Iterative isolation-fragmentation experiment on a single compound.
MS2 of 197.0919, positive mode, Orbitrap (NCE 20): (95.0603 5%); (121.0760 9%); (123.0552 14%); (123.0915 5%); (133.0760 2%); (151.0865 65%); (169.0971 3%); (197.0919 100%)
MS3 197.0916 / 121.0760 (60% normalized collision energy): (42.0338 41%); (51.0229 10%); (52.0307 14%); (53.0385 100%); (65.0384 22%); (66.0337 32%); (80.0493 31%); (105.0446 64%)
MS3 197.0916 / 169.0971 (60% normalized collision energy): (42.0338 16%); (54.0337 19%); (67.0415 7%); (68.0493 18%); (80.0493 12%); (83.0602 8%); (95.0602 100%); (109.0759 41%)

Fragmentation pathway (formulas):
C9H13N2O3+, minus C2H4O3 gives C7H9N2+
C9H13N2O3+, minus CO gives C8H13N2O2+
How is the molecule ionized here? [M+H]+
Neutral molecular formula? C9H12N2O3
Which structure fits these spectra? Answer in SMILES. Cn1cc(C2CCOC2C(=O)O)cn1
